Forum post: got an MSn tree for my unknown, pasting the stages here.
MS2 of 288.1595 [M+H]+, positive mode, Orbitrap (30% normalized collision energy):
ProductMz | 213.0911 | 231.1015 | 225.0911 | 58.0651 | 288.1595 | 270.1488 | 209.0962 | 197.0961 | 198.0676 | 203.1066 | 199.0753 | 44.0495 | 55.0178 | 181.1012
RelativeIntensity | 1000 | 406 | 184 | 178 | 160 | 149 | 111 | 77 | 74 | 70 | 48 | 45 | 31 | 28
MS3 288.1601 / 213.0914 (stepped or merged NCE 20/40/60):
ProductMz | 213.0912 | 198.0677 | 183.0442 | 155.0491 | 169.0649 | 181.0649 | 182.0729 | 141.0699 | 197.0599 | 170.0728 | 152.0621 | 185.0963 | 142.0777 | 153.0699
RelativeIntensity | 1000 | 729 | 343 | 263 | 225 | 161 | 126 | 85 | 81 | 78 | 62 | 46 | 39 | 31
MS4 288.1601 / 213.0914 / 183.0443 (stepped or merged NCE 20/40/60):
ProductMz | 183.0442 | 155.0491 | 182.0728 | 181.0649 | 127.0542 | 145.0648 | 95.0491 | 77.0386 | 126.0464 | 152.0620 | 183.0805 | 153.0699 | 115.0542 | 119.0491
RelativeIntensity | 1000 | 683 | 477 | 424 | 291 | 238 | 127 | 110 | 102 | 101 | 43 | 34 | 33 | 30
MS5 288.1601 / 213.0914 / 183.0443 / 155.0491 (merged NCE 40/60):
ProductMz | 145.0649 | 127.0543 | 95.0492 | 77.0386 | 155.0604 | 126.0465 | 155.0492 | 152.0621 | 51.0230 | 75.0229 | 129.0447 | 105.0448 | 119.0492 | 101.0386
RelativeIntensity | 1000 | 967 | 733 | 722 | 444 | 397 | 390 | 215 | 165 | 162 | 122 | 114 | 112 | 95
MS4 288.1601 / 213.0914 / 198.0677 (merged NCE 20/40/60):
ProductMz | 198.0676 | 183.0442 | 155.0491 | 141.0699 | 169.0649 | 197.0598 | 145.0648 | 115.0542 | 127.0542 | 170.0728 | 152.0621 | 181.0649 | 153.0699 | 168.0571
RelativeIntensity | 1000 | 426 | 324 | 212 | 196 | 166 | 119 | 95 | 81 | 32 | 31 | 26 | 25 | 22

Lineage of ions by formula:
C17H22NO3+, minus C3H9NO gives C14H13O2+, minus C2H6 gives C12H7O2+, minus CO gives C11H7O+
C17H22NO3+, minus C3H9NO gives C14H13O2+, minus CH3 gives C13H10O2+
1. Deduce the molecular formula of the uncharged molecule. C17H21NO3
2. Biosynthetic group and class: Alkaloids / Tyrosine alkaloids / Amarylidaceae alkaloids
3. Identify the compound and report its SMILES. COc1ccc2c3c1OC1CC(O)C=CC31CCN(C)C2
4. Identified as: galanthamine
